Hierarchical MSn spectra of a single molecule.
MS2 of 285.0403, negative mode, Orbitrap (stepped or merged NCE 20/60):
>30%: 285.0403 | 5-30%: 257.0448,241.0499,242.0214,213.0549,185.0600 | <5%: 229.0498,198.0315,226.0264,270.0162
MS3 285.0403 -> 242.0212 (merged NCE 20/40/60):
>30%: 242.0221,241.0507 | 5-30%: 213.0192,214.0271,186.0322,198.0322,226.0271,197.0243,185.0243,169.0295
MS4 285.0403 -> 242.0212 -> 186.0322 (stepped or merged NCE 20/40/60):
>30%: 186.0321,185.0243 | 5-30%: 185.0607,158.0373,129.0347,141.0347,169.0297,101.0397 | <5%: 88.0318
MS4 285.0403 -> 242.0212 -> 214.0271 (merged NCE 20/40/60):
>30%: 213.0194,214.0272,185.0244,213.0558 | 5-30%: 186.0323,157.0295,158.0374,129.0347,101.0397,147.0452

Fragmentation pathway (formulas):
C15H9O6- -(C2H3O)-> C13H6O5- -(C2O2)-> C11H6O3-
C15H9O6- -(C2H3O)-> C13H6O5- -(CO)-> C12H6O4-
Which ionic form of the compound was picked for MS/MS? [M-H]-. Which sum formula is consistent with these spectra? C15H10O6. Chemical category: Benzenoids / Anthracenes. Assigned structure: c1(O)c(C)c(O)cc2c1C(=O)c1ccc(O)c(O)c1C2=O. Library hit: 3-hydroxymorindone.
